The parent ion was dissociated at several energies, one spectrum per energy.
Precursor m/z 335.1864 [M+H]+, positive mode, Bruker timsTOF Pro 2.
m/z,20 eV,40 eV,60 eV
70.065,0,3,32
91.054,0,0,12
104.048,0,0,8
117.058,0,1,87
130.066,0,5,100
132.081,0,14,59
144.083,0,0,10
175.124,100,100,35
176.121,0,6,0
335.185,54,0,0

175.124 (C11H15N2+) is most intense at low collision energy but is overtaken by 130.066 (C9H8N+) at high collision energy.
1. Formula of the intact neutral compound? C20H22N4O
2. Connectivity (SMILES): Cn1c(CN2CCC(c3ccncc3)CC2)nc2ccccc2c1=O
3. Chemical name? 3-methyl-2-{[4-(pyridin-4-yl)piperidin-1-yl]methyl}-3,4-dihydroquinazolin-4-one
